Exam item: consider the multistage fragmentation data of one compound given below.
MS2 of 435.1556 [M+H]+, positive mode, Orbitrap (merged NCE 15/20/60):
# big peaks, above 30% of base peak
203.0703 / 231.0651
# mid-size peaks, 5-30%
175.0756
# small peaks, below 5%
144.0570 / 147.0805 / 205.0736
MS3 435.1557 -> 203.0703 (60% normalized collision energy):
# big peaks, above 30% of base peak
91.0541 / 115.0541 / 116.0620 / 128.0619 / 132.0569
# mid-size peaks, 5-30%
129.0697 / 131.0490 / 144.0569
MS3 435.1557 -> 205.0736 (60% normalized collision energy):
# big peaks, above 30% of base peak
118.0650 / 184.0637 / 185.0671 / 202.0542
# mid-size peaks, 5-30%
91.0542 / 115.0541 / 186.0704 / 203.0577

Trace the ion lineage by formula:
C24H23N2O6+ -(C12H12N2O3)-> C12H11O3+
C24H23N2O6+ -(C13H12NO3)-> C11H11NO3+
- Write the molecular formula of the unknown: C24H22N2O6
- Elucidated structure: Cc1cc(O)c2c(C)c(CC(=O)NC(Cc3c[nH]c4ccccc34)C(=O)O)c(=O)oc2c1
